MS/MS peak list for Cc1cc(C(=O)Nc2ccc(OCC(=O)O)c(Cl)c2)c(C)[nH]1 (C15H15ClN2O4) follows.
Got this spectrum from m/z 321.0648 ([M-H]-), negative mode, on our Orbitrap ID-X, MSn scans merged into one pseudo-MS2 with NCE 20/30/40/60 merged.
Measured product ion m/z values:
41.9983 [0.027] CNO-; 89.0033 [0.071] C6HO-; 94.0661 [0.651] C6H8N-; 132.0091 [0.117] C7H2NO2-; 140.9986 [0.061]; 142.0063 [0.083] C6H5ClNO-; 167.9856 [1.000] C7H3ClNO2-; 263.0587 [0.958] C13H12ClN2O2-; 321.0643 [0.040] C15H14ClN2O4-
